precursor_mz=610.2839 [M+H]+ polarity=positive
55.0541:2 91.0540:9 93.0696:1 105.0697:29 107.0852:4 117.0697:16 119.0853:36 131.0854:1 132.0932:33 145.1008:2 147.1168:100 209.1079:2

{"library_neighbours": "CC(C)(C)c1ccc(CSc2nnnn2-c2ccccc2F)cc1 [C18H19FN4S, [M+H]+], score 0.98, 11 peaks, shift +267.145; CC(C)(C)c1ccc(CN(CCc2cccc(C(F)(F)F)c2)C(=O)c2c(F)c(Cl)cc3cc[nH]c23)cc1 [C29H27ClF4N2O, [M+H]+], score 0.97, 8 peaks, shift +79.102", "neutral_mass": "609.2774", "formula": "C35H39N5O3S", "fragments": "147.1168 C11H15+, 132.0932 C10H12+, 119.0853 C9H11+, 117.0697 C9H9+, 107.0852 C8H11+, 105.0697 C8H9+, 91.0540 C7H7+", "diagnostic_ions": "91.0540 = benzyl/tropylium", "smiles": "O=S(=O)(Nc1ccc(-c2ccc(CCCc3nn(Cc4ccc(C(C)(C)C)cc4)c(=O)n3CC)cc2)nc1)c1ccccc1", "instrument": "Orbitrap ID-X", "collision_energy": "NCE 60"}
